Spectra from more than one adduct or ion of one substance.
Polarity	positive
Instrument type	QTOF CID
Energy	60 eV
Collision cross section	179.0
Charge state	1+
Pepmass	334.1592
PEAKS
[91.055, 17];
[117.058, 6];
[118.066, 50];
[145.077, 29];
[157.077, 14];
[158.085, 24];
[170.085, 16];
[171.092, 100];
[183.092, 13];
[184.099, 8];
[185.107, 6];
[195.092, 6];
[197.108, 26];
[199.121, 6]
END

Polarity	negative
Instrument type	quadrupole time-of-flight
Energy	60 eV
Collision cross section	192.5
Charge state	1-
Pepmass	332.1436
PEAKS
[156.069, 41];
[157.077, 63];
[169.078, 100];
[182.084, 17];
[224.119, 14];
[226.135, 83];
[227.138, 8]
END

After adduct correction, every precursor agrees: 333.1519 from 334.1592 as [M+H]+, 333.1509 from 332.1436 as [M-H]-.
formula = C17H23N3O2S
fragments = from the [M-H]- precursor, 226.135 C14H16N3-, 182.084 C12H10N2-, 169.078 C11H9N2-, 157.077 C10H9N2-, 156.069 C10H8N2-
smiles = O=S(=O)(CCC)N1CCCC(c2nc(-c3ccccc3)c[nH]2)C1
